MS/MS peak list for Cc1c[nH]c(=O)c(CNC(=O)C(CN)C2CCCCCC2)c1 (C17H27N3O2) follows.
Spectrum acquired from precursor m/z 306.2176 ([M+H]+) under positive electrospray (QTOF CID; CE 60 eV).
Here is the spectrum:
78.036:6 92.051:6 93.058:5 94.066:57 122.061:100
